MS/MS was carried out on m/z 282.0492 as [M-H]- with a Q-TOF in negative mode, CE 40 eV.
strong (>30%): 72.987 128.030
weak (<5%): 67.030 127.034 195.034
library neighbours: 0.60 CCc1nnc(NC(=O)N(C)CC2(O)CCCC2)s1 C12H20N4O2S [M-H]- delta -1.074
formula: C10H13N5OS2
fragments: 128.030 C4H6N3S-
smiles: CCc1nnc(NC(=O)NCc2cnc(C)s2)s1
